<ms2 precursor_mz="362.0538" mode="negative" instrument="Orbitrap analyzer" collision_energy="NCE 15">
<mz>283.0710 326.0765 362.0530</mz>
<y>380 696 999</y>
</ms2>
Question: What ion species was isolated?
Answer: [M-H]-
Question: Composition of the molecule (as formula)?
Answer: C16H14ClN3O5
Question: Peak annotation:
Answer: 326.0765 C16H12N3O5-; 283.0710 C15H11N2O4-
Question: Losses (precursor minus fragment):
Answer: ClH (hydrogen chloride) to 326.0765
Question: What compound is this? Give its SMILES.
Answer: O=C(CCl)NCc1cccc2c1C(=O)N(C1CCC(=O)NC1=O)C2=O
Question: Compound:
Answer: TNF-alpha-IN-1
